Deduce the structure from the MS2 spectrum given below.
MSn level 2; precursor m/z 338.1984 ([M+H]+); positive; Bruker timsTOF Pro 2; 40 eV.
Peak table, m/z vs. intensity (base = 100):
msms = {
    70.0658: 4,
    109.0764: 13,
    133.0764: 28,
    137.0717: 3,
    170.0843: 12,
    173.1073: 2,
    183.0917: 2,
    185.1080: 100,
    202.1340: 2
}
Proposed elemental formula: C19H23N5O
Write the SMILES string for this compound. Cc1ccc2[nH]c(C3CCCN3C(=O)Cc3c(C)n[nH]c3C)nc2c1
